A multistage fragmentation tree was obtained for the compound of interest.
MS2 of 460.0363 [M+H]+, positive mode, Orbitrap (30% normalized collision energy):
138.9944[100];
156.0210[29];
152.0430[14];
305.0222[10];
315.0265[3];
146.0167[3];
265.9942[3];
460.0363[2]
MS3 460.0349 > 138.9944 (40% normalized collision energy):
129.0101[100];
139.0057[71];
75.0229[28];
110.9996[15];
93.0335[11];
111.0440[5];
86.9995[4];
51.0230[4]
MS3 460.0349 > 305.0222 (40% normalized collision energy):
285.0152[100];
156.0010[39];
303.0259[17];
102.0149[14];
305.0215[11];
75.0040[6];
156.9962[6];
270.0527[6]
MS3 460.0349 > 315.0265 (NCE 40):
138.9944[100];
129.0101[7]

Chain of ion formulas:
C18H12Cl2F4N5O+ -(C11H8ClF4N5)-> C7H4ClO+
Determine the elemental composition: C18H11Cl2F4N5O
Best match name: Parimifasor
Suggested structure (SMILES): O=C(NC(=Nc1cc(C(F)(F)F)[nH]n1)Nc1cc(F)cc(Cl)c1)c1cccc(Cl)c1
